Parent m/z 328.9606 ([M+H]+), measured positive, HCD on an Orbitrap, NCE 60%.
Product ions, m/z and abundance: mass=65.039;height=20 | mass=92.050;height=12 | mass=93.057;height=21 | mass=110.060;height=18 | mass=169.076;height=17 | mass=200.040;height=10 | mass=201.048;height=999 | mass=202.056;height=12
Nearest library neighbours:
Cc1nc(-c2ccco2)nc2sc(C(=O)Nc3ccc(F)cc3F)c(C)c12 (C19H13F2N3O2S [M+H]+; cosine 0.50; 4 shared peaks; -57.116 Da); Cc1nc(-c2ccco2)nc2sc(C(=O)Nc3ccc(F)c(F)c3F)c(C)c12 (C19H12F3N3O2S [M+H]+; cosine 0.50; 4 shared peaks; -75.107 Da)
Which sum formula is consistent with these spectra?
C11H9IN2S
Which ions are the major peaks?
201.048 C11H9N2S+
What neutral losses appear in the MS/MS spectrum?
HI (hydrogen iodide) to 201.048
Deduced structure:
Cc1ccc(Sc2ncccc2I)nc1
